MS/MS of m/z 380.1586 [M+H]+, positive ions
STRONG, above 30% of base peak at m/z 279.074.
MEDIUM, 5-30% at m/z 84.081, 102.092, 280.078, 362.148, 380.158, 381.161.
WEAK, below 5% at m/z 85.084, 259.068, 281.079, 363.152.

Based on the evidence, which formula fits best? C19H20F3N3O2. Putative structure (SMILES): O=C(c1ccccc1NCc1cccnc1C(F)(F)F)N1CCCC1CO. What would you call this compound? {1-[2-({[2-(trifluoromethyl)pyridin-3-yl]methyl}amino)benzoyl]pyrrolidin-2-yl}methanol. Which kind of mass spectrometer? Bruker timsTOF Pro 2. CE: 20 eV. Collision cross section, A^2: 181.3.
